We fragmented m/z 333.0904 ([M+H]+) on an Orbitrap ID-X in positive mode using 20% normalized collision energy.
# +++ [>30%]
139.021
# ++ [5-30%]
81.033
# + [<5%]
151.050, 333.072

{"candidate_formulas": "C16H16N2O4S (+0.1 ppm), C16H22ClFS2 (-1.3 ppm), C9H16N8O2S2 (-1.9 ppm), C18H17ClO4 (+4.8 ppm); 47 CHNOPSFCl formulas within 5 ppm", "formula": "C16H16N2O4S", "precursor_ion": "C16H17N2O4S+", "fragments": "139.021 C7H7OS+, 81.033 C5H5O+", "smiles": "c1cc(C)ccc1S(=O)(=O)c1nc(C)oc1NCc1ccco1"}
